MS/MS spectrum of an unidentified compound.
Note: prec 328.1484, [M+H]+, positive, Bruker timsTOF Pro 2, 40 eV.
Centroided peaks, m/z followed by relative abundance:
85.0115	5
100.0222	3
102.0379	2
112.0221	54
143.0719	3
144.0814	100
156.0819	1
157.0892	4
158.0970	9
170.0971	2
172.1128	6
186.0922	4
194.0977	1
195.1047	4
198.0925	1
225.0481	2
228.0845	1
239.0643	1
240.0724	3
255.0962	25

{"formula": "C18H21N3OS", "smiles": "CN(Cc1scnc1C)C(=O)CCc1c[nH]c2c(C)cccc12"}
